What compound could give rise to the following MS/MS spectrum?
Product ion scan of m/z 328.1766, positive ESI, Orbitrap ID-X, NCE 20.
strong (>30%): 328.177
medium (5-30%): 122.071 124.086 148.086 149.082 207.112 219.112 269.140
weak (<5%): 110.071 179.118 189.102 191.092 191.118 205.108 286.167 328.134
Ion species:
[M+H]+
State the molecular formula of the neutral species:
C17H21N5O2
Identify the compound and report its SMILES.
Cc1ccc(N2CC(N(C)C(=O)c3noc4c3CCCC4)C2)nn1
